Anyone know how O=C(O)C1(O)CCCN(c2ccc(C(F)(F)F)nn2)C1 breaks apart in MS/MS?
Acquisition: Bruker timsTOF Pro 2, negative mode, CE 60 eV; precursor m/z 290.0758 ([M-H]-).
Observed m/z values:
strong (>30%): 94.0094 162.0285
medium (5-30%): 114.0170 74.0034 135.0182
weak (<5%): 108.0239 68.9950
